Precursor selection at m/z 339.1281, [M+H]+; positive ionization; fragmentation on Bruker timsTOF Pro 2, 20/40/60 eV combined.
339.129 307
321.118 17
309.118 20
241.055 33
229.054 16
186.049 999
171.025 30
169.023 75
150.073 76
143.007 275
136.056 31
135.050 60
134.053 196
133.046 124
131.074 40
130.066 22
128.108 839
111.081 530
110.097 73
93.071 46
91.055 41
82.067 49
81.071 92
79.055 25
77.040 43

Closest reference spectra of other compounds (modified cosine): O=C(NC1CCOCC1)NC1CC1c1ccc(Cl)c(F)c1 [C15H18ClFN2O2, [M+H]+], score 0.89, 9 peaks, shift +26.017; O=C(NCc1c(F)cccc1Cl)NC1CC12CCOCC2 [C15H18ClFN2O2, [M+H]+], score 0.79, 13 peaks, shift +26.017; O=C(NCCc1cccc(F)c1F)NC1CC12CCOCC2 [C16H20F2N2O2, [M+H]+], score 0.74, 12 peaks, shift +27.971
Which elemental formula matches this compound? C17H20ClFN2O2
What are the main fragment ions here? 186.049 C9H10ClFN+, 143.007 C7H5ClF+, 134.053 C9H7F+, 128.108 C7H14NO+, 111.081 C7H11O+
Structure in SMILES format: O=C(NC1CC1c1c(F)cccc1Cl)NC1CC12CCOCC2
